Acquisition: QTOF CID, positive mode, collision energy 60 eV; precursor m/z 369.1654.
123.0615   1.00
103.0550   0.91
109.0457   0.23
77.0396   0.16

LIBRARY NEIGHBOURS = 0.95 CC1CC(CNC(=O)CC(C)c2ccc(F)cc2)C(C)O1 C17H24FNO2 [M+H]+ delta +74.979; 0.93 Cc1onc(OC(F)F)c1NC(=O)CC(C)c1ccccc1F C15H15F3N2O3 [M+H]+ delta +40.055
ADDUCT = [M+H]+
FORMULA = C18H25FN2O3S
FRAGMENTS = 123.0615 C8H8F+; 109.0457 C7H6F+
GROUPS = amide, sulfonamide, benzene ring, aryl fluoride
SMILES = CC(CC(=O)N1CC(S(=O)(=O)NC2CCCC2)C1)c1ccccc1F
NAME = N-cyclopentyl-1-[3-(2-fluorophenyl)butanoyl]azetidine-3-sulfonamide
